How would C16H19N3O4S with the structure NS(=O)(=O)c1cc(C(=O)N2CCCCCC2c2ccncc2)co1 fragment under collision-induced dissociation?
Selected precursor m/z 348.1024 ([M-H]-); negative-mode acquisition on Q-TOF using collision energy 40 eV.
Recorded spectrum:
> 30 %: m/z 77.966 [NO2S-] 79.982 [H2NO2S-]
5–30 %: m/z 61.971 [NOS-] 63.964 [O2S-] 78.035 [C5H4N-] 185.073 [C11H9N2O-] 269.133
≤ 5 %: m/z 173.074 183.072 201.102 [C12H13N2O-] 213.066 [C12H9N2O2-] 267.115 [C16H15N2O2-]
CCS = 186.9
